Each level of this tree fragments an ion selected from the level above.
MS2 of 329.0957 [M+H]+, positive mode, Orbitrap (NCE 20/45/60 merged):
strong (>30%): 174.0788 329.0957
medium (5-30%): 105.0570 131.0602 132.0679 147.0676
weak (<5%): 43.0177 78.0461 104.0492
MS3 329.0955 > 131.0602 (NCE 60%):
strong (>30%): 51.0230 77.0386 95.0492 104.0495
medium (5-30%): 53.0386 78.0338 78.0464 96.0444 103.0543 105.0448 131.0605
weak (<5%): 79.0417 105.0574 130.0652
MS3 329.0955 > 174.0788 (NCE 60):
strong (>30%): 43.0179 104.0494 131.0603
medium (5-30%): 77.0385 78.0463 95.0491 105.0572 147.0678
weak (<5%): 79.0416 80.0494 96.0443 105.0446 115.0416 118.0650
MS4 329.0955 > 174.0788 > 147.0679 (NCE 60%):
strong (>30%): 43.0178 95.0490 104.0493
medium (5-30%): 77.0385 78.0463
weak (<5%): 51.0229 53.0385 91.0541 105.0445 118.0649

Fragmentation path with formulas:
C17H17N2O3S+ -(C9H10O3S)-> C8H7N2+
C17H17N2O3S+ -(C7H7O2S)-> C10H10N2O+ -(CHN)-> C9H9NO+
Best-fit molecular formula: C17H16N2O3S
Deduced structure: Cc1ncc(-c2ccc(NS(=O)(=O)c3ccccc3C)cc2)o1
